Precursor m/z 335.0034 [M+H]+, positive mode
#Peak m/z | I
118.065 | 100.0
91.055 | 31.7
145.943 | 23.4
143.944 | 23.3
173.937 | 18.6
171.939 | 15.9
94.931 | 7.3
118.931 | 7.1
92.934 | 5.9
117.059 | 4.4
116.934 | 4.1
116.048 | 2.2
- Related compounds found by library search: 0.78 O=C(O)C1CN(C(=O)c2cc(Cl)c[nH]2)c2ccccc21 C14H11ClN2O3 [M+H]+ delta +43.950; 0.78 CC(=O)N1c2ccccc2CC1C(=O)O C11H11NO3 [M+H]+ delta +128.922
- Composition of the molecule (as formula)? C14H11BrN2O3
- Do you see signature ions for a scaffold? 91.055 = benzyl/tropylium
- What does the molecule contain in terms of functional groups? carboxylic acid, amide, benzene ring, aryl bromide
- Please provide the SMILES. O=C(O)C1CN(C(=O)c2cc(Br)c[nH]2)c2ccccc21
- Instrument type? Bruker timsTOF Pro 2
- Energy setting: 60 eV
- Collision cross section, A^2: 164.3
